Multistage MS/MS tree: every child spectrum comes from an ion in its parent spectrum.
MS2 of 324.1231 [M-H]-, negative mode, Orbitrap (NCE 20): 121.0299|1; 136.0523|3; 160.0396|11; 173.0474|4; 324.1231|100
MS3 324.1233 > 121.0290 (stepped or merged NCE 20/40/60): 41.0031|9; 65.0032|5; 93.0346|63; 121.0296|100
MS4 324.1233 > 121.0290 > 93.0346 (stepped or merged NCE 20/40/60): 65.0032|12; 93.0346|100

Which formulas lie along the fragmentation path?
C19H18NO4- -(C12H13NO2)-> C7H5O2- -(CO)-> C6H5O-
1. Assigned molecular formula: C19H19NO4
2. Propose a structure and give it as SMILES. COc1ccc(CCNc2cc(=O)oc3ccccc23)cc1OC
